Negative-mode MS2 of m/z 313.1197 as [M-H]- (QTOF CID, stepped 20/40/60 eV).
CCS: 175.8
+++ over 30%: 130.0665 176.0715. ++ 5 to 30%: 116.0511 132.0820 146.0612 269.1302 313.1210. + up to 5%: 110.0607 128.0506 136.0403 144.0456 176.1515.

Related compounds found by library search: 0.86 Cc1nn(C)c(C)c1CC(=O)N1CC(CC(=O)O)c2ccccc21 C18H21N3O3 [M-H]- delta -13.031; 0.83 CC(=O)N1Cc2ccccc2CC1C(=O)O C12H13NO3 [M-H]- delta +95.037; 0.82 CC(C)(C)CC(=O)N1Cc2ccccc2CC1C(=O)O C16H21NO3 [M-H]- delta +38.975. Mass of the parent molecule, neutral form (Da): 314.1267. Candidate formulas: C9H20ClFN6O3 (+0.1 ppm), C17H18N2O4 (+1.0 ppm), C11H24Cl2N4O2 (-2.1 ppm), C10H15FN8O3 (+5.9 ppm), C11H23ClN2O6 (+8.0 ppm); 48 CHNOPSFCl formulas within 10 ppm. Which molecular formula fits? C17H18N2O4. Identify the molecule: 2-{1-[2-(3,5-dimethyl-1,2-oxazol-4-yl)acetyl]-2,3-dihydro-1H-indol-3-yl}acetic acid. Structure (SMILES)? Cc1noc(C)c1CC(=O)N1CC(CC(=O)O)c2ccccc21.
